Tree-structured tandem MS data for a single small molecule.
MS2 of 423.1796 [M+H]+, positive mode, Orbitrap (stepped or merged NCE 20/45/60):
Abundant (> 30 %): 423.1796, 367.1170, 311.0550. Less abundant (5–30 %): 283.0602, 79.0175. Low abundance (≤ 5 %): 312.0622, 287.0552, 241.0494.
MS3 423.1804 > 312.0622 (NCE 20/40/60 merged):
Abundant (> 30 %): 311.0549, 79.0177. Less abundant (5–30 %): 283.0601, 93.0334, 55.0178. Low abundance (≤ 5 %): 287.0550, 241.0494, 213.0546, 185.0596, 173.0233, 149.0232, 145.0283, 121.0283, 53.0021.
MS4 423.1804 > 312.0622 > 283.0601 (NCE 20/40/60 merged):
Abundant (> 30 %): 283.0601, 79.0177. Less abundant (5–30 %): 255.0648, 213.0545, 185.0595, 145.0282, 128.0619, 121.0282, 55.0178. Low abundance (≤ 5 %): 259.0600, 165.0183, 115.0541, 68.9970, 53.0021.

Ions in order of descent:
C25H27O6+ -(C8H15)-> C17H12O6+ -(CHO)-> C16H11O5+
1. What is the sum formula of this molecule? C25H26O6
2. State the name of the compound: Epimedokoreanin B
3. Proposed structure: CC(C)=CCc1cc(-c2cc(=O)c3c(O)cc(O)c(CC=C(C)C)c3o2)cc(O)c1O
